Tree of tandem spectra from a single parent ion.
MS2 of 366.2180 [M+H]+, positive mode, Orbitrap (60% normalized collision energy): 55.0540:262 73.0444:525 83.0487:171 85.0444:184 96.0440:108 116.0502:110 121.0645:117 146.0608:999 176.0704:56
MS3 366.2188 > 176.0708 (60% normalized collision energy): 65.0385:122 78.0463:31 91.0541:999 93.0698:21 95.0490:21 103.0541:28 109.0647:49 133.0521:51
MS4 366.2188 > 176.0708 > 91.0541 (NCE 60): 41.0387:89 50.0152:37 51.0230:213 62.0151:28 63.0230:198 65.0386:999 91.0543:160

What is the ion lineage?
C19H29FN3O3+ -(C9H19FN2O)-> C10H10NO2+ -(C3H3NO2)-> C7H7+
FORMULA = C19H28FN3O3
SMILES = COc1ccccc1C(CNC(=O)N1CCC(F)(CO)C1)N1CCCC1
